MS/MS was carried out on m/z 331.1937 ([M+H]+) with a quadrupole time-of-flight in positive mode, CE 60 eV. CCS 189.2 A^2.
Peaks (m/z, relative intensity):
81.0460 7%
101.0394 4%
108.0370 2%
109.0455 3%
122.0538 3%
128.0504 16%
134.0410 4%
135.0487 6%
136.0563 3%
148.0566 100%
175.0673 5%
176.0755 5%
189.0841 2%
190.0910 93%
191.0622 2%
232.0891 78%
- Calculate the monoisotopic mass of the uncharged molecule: 330.1856
- formula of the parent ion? C18H24FN4O+
- Main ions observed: 232.0891 C12H11FN3O+; 190.0910 C11H11FN2+; 135.0487 C8H6FN+
- What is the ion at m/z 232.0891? C12H11FN3O+
- Which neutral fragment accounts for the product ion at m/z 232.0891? C6H13N
- Is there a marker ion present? 109.0455 = fluorobenzyl
- What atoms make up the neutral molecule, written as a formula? C18H23FN4O
- Unsaturation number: 9
- What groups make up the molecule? urea; benzene ring; piperidine; imidazole; aryl fluoride
- Annotated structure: Cc1nccn1-c1ccc(CNC(=O)N2CCCC(C)C2)cc1F
- State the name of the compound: N-{[3-fluoro-4-(2-methyl-1H-imidazol-1-yl)phenyl]methyl}-3-methylpiperidine-1-carboxamide
